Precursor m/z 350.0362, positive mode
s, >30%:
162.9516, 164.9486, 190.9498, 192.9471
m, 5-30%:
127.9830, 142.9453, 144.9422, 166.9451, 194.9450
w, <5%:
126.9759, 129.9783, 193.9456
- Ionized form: [M+H]+
- Enter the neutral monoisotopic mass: 349.0284
- Composition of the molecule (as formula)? C14H14Cl2FNO4
- Assigned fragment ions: 190.9498 C7H2Cl2FO+, 162.9516 C6H2Cl2F+, 142.9453 C6HCl2+, 127.9830 C6H2ClF+, 126.9759 C6HClF+
- Connectivity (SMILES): O=C(O)CN(C(=O)c1cc(F)c(Cl)cc1Cl)C1CCOCC1
- Instrument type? Bruker timsTOF Pro 2
- Energy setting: 60 eV
- CCS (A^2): 169.5
